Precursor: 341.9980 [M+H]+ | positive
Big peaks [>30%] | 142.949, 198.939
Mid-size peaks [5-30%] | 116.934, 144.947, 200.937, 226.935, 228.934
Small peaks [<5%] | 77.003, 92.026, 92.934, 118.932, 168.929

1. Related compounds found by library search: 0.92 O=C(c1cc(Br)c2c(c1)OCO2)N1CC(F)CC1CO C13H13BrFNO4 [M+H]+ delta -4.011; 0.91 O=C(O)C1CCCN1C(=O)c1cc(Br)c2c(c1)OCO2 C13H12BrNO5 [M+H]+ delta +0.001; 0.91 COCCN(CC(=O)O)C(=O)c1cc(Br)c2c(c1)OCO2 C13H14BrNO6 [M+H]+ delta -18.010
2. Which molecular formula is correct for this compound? C13H12BrNO5
3. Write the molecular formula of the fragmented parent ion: C13H13BrNO5+
4. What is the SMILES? CC1(NC(=O)c2cc(Br)c3c(c2)OCO3)CCOC1=O
5. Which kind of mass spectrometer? Bruker timsTOF Pro 2
6. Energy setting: 60 eV
7. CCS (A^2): 167.4
